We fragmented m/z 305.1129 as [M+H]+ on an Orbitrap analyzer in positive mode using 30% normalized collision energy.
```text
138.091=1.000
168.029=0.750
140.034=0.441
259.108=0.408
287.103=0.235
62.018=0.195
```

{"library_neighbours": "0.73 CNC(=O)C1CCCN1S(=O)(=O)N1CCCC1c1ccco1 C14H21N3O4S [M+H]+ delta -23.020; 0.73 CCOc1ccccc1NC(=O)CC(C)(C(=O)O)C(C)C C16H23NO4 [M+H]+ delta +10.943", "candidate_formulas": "C15H16N2O5 (-1.0 ppm), C14H22FO2PS (-1.9 ppm), C21H14F2 (-2.4 ppm), C16H17FN2OS (+3.5 ppm); 22 CHNOPSFCl formulas within 5 ppm", "formula": "C15H16N2O5", "fragments": "168.029 C7H6NO4+, 140.034 C6H6NO3+, 138.091 C8H12NO+", "groups": "carboxylic acid; amide; benzene ring", "smiles": "CCOc1ccc(NC(=O)CCc2ocnc2C(=O)O)cc1"}
